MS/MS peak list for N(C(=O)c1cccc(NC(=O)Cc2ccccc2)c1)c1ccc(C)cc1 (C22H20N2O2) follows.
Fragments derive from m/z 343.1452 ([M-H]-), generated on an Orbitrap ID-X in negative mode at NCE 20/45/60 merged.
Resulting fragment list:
    41.9981:45 = CNO-
    90.0343:41 = C6H4N-
    91.0547:130 = C7H7-
    107.0609:101 = C6H7N2-
    117.0340:51 = C8H5O-
    133.0401:78 = C7H5N2O-
    134.0605:58 = C8H8NO-
    159.0192:74 = C8H3N2O2-
    225.1023:447 = C14H13N2O-
    251.0816:480 = C15H11N2O2-
    343.1444:1000 = C22H19N2O2-
